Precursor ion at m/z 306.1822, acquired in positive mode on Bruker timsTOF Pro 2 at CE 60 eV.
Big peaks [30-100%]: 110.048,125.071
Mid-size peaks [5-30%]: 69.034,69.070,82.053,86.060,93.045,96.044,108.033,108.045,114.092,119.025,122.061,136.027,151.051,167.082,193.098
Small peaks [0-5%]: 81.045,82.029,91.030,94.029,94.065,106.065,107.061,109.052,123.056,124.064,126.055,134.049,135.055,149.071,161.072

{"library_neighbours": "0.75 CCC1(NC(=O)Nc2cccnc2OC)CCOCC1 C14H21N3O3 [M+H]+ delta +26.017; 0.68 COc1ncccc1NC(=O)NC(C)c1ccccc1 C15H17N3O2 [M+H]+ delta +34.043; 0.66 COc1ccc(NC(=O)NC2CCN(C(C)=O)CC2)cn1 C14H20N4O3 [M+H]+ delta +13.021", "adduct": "[M+H]+", "neutral_mass": "305.1739", "candidate_formulas": "C9H23N9OS (+1.0 ppm), C16H23N3O3 (+3.2 ppm), C13H27N3O3S (-7.8 ppm), C16H26ClF2N (+9.0 ppm); 17 CHNOPSFCl formulas within 10 ppm", "formula": "C16H23N3O3", "precursor_ion": "C16H24N3O3+", "name": "3-(cyclopentylformamido)-N-(6-methoxypyridin-3-yl)butanamide", "smiles": "COc1ccc(NC(=O)CC(C)NC(=O)C2CCCC2)cn1"}
